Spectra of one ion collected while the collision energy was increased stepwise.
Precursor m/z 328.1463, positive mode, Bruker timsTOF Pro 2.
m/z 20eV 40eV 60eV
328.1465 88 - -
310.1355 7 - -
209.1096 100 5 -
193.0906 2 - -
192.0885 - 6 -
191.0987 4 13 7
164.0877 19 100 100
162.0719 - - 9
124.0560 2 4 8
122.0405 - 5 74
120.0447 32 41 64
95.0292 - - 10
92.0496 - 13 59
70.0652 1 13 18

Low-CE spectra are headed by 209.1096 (C11H14FN2O+); high-CE spectra are headed by 164.0877 (C10H11FN+).
1. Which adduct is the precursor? [M+H]+
2. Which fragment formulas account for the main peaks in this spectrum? 209.1096 C11H14FN2O+; 191.0987 C11H12FN2+; 164.0877 C10H11FN+; 122.0405 C7H5FN+; 120.0447 C7H6NO+; 95.0292 C6H4F+; 92.0496 C6H6N+; 70.0652 C4H8N+
3. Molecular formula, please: C18H18FN3O2
4. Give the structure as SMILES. O=C(Cc1cccnc1)NC1CCCN(c2ccccc2F)C1=O
